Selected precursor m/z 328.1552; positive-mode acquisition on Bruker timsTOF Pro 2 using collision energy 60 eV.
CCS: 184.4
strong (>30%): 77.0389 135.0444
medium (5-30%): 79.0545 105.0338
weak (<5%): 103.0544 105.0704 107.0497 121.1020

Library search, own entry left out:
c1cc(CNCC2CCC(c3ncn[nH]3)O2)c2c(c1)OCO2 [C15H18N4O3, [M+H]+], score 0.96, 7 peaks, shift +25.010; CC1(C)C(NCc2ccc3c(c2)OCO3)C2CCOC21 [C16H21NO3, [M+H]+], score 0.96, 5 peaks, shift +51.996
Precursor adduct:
[M+H]+
Give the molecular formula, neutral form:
C19H21NO4
Write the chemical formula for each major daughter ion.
135.0444 C8H7O2+; 105.0338 C7H5O+; 77.0389 C6H5+
Characteristic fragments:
135.0444 = methylenedioxybenzyl or methoxybenzoyl, 77.0389 = phenyl
Annotated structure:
Cc1ccc(OC(C)C(=O)NCc2ccc3c(c2)OCO3)cc1C
Structure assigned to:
N-[(1,3-dioxaindan-5-yl)methyl]-2-(3,4-dimethylphenoxy)propanamide
